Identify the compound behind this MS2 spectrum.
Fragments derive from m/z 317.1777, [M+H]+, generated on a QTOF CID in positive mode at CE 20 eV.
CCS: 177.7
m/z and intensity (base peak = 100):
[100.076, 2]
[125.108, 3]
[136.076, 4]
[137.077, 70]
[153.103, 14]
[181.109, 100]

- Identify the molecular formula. C17H21FN4O
- Which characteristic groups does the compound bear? lactam; benzene ring; aryl fluoride
- Give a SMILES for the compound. Cc1cc(F)ccc1C(C)n1cc(CN2CCCCC2=O)nn1
- Substance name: 1-({1-[(1S)-1-(4-fluoro-2-methylphenyl)ethyl]-1H-1,2,3-triazol-4-yl}methyl)piperidin-2-one
